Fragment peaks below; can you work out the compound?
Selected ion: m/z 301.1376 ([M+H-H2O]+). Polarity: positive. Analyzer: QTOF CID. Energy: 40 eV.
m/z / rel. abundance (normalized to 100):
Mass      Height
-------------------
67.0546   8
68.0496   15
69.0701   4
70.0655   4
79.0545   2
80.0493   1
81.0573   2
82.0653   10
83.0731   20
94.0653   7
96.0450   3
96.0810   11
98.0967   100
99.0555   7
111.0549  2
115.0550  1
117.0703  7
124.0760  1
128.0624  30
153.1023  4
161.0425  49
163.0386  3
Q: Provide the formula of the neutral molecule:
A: C17H22N2O2S
Q: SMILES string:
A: CN(CC(O)C1CC1)C(=O)NCCc1csc2ccccc12
